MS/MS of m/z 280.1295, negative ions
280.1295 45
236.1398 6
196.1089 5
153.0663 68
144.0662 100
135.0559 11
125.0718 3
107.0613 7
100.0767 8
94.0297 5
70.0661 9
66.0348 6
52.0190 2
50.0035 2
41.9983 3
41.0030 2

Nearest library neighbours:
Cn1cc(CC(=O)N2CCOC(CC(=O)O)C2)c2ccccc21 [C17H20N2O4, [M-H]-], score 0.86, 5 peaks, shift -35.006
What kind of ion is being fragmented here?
[M-H]-
What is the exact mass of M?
281.1376
State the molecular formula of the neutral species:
C13H19N3O4
Are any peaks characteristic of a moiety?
41.9983 = cyanate
Elucidated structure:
Cc1n[nH]c(C)c1CC(=O)N1CCOC(CC(=O)O)C1
Molecule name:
2-{4-[2-(3,5-dimethyl-1H-pyrazol-4-yl)acetyl]morpholin-2-yl}acetic acid
MS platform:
Orbitrap ID-X, MSn scans merged into one pseudo-MS2
CE:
stepped or merged NCE 20/30/40/60
